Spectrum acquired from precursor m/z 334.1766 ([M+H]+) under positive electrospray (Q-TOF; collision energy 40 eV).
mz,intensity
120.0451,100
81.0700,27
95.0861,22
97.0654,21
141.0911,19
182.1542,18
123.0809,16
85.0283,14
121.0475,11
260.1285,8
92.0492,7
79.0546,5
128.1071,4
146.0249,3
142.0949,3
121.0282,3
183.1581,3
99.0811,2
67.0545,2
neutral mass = 333.1689
formula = C17H23N3O4
groups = amide, benzene ring
smiles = NC(=O)CNC(=O)c1ccc(NC(=O)CCC2CCCCO2)cc1
